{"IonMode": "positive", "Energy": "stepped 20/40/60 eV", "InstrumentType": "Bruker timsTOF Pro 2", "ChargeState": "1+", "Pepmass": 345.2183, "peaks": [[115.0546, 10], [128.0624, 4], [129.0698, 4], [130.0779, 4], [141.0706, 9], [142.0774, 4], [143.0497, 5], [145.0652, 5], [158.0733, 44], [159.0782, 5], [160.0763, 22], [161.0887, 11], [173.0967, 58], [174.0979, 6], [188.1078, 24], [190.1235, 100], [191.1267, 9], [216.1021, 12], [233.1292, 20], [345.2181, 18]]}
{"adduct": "[M+H]+", "neutral_mass": "344.2100", "formula": "C20H28N2O3", "fragments": "233.1292 C13H17N2O2+, 216.1021 C13H14NO2+, 190.1235 C12H16NO+, 188.1078 C12H14NO+, 173.0967 C12H13O+, 160.0763 C10H10NO+, 158.0733 C11H10O+, 115.0546 C9H7+", "smiles": "CCC1CC(NC(=O)N2Cc3ccc(OC)cc3C3(CC3)C2)CCO1"}
